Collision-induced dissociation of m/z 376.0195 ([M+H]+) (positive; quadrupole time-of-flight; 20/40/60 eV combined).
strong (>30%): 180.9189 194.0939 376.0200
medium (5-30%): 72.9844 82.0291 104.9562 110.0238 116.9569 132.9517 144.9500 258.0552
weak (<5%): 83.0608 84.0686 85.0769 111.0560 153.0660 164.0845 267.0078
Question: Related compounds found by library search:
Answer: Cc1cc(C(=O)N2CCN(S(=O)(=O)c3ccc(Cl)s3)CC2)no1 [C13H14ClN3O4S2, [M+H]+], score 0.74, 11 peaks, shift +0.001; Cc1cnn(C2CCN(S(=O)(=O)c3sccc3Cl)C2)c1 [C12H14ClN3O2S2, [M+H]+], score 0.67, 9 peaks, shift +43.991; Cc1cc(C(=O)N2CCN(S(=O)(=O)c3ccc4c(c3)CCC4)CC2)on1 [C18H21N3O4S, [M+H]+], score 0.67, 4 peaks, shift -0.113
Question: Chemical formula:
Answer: C13H14ClN3O4S2
Question: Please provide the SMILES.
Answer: Cc1cc(C(=O)N2CCN(S(=O)(=O)c3ccc(Cl)s3)CC2)on1
